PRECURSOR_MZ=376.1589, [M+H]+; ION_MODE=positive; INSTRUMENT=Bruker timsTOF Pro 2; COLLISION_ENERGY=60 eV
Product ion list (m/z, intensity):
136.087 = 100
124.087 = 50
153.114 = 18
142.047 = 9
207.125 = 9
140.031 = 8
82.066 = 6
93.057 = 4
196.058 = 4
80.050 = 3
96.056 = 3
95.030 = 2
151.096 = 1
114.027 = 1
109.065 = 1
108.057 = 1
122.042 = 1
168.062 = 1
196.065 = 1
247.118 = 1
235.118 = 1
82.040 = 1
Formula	C18H19F2N5O2
Smiles	O=C(NCc1nnc2n1CCCC2)C1CC(=O)N(c2ccc(F)cc2F)C1
